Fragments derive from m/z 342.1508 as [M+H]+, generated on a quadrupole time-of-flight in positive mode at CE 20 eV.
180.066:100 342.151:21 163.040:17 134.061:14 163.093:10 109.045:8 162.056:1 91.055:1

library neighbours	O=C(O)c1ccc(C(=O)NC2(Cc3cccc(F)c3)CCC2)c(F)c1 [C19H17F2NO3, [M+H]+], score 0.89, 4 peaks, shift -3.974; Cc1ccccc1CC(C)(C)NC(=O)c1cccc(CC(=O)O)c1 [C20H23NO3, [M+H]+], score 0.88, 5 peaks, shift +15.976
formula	C20H20FNO3
fragments	180.066 C9H10NO3+; 163.093 C11H12F+; 163.040 C9H7O3+; 109.045 C7H6F+
diagnostic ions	109.045 = fluorobenzyl
smiles	O=C(O)Cc1cccc(C(=O)NC2(Cc3cccc(F)c3)CCC2)c1
